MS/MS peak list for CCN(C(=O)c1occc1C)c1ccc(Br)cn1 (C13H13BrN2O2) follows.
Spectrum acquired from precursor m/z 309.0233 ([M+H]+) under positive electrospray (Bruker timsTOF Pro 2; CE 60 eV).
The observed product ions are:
m/z|相対強度 %|帰属
155.9447|100|C5H3BrN+
109.0288|87|C6H5O2+
108.0447|48|C6H6NO+
76.0181|38|C5H2N+
198.9507|9|C6H4BrN2O+
81.0337|6|C5H5O+
80.0492|6|C5H6N+
75.0104|4|C5HN+
128.9338|3|
105.9292|2|
